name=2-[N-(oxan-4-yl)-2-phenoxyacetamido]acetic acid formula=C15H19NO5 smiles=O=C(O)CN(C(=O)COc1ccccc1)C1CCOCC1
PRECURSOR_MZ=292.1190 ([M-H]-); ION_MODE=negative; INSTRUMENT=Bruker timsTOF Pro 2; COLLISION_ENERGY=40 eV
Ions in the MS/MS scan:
93.034:999[C6H5O-] 158.082:120[C7H12NO3-] 119.050:52[C8H7O-] 133.030:35[C8H5O2-] 106.066:35[C7H8N-] 135.045:31[C8H7O2-]
CCS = 172.3
